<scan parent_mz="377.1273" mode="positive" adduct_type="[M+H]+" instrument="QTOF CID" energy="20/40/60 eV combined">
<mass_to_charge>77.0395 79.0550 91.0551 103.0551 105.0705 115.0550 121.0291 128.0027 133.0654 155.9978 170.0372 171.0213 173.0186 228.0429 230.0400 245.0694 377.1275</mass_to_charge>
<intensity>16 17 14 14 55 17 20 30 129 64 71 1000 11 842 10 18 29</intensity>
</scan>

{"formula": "C19H21ClN2O4", "smiles": "COc1cc(CNC2c3ccccc3CC2O)cc(Cl)c1OCC(N)=O"}
